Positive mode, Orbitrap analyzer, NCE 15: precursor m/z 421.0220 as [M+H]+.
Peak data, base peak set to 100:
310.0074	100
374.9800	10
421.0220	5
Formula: C18H17BrN2O3S
Fragments: 374.9800 C16H12BrN2O2S+, 310.0074 C13H13BrNO3+
Groups: ester, phenol, thioether, benzene ring, pyridine, indole, aryl bromide
Smiles: CCOC(=O)c1c(CSc2ccccn2)n(C)c2cc(Br)c(O)cc12
